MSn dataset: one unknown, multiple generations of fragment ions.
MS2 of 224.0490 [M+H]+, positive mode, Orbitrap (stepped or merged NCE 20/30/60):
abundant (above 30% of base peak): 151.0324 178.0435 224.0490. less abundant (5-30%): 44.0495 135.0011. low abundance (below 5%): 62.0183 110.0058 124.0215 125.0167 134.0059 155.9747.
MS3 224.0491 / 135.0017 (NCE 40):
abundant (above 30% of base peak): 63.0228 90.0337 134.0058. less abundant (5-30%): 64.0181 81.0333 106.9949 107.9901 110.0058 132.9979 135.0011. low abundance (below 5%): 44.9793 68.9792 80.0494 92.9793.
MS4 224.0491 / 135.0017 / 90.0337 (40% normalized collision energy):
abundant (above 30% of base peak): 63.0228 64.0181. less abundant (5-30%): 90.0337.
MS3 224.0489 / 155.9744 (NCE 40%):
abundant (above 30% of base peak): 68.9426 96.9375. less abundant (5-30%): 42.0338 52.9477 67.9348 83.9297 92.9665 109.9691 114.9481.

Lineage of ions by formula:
C9H10N3O2S+, minus C3H7NO2 gives C6H3N2S+
Formula: C9H9N3O2S
Smiles: CC(Nc1ncnc2sccc12)C(=O)O
